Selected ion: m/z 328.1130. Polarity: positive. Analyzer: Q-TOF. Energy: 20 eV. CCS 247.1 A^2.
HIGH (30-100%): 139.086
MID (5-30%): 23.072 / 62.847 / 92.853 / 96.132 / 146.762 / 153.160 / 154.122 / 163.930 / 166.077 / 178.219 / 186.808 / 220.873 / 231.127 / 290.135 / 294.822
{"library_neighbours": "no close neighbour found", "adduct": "[M+H]+", "candidate_formulas": "C14H18FN3O3S (+1.3 ppm), C11H23Cl2N5S (+1.8 ppm), C17H14F5N (+3.3 ppm), C14H21ClF3NS (+6.7 ppm), C12H22ClNO7 (-8.4 ppm); 56 CHNOPSFCl formulas within 10 ppm", "formula": "C14H18FN3O3S", "smiles": "c1(C)cc(F)ccc1S(=O)(=O)NC(C)c1nn(C)cc1OC", "name": "4-fluoro-N-[1-(4-methoxy-1-methyl-1H-pyrazol-3-yl)ethyl]-2-methylbenzene-1-sulfonamide"}
